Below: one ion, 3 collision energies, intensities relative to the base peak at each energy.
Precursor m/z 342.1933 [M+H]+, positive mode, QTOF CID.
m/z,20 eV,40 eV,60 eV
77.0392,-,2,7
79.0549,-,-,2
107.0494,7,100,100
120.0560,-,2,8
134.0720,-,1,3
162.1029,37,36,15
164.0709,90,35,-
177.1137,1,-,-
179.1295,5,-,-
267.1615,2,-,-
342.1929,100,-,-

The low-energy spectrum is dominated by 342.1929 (C18H24N5O2+), the high-energy spectrum by 107.0494 (C7H7O+).
Exercise: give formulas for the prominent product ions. 164.0709 C9H10NO2+; 162.1029 C9H12N3+; 107.0494 C7H7O+
Molecular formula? C18H23N5O2
Predicted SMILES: NC(=O)COc1ccc(CNCC2CCCN2c2cccnn2)cc1
